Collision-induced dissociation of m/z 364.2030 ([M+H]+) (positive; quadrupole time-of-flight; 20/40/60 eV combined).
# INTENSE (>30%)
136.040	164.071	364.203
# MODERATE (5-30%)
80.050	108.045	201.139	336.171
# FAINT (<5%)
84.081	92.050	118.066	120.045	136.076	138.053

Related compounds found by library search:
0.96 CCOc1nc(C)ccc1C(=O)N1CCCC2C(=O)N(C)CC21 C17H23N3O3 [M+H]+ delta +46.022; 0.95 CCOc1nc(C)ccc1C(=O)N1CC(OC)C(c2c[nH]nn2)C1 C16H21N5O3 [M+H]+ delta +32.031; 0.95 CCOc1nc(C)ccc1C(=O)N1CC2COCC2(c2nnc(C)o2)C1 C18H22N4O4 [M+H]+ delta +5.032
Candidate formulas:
C22H25N3O2 (+2.9 ppm), C14H26F5N3O2 (+3.3 ppm), C17H26ClN7 (+5.2 ppm); 41 CHNOPSFCl formulas within 10 ppm
Formula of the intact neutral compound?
C22H25N3O2
Assign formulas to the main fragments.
336.171 C20H22N3O2+, 164.071 C9H10NO2+, 136.040 C7H6NO2+, 108.045 C6H6NO+, 80.050 C5H6N+
Does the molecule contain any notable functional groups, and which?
amide, benzene ring, pyridine, indole, piperidine
Proposed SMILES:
CCOc1nc(C)ccc1C(=O)N1CCC(c2c[nH]c3ccccc23)CC1
